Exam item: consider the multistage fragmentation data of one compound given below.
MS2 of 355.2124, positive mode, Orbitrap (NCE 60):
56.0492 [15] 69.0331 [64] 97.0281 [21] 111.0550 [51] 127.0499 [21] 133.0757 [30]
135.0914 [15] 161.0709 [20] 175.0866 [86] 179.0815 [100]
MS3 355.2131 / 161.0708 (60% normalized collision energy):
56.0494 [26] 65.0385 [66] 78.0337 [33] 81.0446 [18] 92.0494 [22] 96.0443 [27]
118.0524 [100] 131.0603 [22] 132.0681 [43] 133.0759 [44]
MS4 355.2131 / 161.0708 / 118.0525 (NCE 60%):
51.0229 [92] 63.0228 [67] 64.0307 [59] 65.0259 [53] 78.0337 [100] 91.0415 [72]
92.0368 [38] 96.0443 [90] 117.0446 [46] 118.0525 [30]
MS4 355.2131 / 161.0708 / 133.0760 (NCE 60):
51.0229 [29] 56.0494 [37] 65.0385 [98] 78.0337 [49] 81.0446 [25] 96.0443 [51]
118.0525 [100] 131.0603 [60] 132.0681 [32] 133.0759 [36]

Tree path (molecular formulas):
C20H27N4O2+, minus C11H18N2O gives C9H9N2O+, minus C2H3O gives C7H6N2+
C20H27N4O2+, minus C11H18N2O gives C9H9N2O+, minus CO gives C8H9N2+
- Which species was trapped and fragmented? [M+H]+
- Molecular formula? C20H26N4O2
- Inferred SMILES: O=C(C1CCOC1c1nccn1C)N1CCCN(c2ccccc2)CC1
